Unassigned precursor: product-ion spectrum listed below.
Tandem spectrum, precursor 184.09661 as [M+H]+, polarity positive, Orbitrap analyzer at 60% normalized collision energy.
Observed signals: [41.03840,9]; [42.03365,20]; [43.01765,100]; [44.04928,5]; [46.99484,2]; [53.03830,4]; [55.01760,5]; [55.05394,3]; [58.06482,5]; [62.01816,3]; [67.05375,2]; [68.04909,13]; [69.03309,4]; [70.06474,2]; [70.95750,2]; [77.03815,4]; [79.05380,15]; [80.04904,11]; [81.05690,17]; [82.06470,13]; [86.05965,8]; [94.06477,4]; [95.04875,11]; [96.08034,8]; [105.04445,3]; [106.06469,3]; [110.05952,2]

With [M+H]+ as the ion type, we get M = 184.09661 - 1.0073 = 183.0893.
Formula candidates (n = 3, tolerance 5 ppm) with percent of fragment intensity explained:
C7H15F2NS 0.0 ppm, 18%
C9H13NO3 -1.1 ppm, 96%
C4H14ClN5O +3.5 ppm, 4%
The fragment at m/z 43.01765 argues against C7H15F2NS, since only C9H13NO3 gives a fit, namely C2H3O+.
Consensus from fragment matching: C9H13NO3 (-1.1 ppm error, RDBE 4).
Working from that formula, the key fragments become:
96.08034 C6H10N+, loss of C3H4O3
95.04875 C6H7O+, loss of C3H7NO2
82.06470 C5H8N+, loss of C4H6O3
81.05690 C5H7N+, loss of C4H7O3
80.04904 C5H6N+, loss of C4H8O3
68.04909 C4H6N+, loss of C5H8O3
55.01760 C3H3O+, loss of C6H11NO2
43.01765 C2H3O+, loss of C7H11NO2
41.03840 C3H5+, loss of C6H9NO3
Solution: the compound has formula C9H13NO3 and SMILES Cc1noc(C)c1CC(C)C(=O)O.
